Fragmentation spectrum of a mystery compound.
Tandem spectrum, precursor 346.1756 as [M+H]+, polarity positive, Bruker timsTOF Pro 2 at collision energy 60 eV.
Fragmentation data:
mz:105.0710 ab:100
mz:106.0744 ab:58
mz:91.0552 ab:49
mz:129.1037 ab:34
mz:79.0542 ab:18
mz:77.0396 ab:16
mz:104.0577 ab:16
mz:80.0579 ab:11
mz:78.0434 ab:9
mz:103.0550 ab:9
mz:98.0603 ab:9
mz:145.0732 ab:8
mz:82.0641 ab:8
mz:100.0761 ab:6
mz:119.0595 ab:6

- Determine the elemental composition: C18H23N3O4
- In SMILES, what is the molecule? COc1ccccc1CCC(=O)N1CCOC(C)C1c1nc(C)no1
